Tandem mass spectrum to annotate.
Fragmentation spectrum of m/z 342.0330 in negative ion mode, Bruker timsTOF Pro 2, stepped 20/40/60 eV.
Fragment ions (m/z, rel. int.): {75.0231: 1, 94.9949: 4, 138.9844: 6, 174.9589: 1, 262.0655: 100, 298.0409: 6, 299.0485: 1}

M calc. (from [M-H]-): 342.0330 + 1.0073 = 343.0403 Da
Mass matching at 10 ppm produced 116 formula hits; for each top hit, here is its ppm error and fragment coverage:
C13H11ClF5NO2 +1.3 ppm, 99%
C8H9ClF3N7O3 -1.4 ppm, 99%
C12H11F5NO3P +1.8 ppm, 99%
C17H11FNO4P -2.0 ppm, 99%
C13H14ClN3O4S +2.7 ppm, 99%
Fragment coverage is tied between C13H14ClN3O4S and C13H11ClF5NO2; the assignment is C13H14ClN3O4S (+2.7 ppm, RDBE 8).
Major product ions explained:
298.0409 C12H13ClN3O2S-, loss of carbon dioxide (CO2)
262.0655 C12H12N3O2S-, loss of CHClO2
138.9844 C6H3O2S-, loss of C7H10ClN3O2
Which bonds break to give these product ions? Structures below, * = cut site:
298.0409 *c1cc(S(=O)(=O)Nc2c(C)nn(C)c2C)ccc1Cl
262.0655 *c1ccc(S(=O)(=O)Nc2c(C)nn(C)c2C)cc1*
Spectrum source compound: c1(C)nn(C)c(C)c1NS(=O)(=O)c1ccc(Cl)c(C(=O)O)c1, C13H14ClN3O4S.
